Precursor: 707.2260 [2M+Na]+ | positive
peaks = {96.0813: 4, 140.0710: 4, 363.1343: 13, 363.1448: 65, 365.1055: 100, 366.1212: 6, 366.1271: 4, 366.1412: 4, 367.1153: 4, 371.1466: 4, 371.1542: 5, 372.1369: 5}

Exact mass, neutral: 342.1180. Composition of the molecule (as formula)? C19H16F2N2O2. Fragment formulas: 140.0710 C7H10NO2+, 96.0813 C6H10N+. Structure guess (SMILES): O=C(Cc1cc(F)ccc1F)N1CCC2(C1)C(=O)Nc1ccccc12. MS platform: Bruker timsTOF Pro 2. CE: 60 eV. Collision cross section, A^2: 246.3.
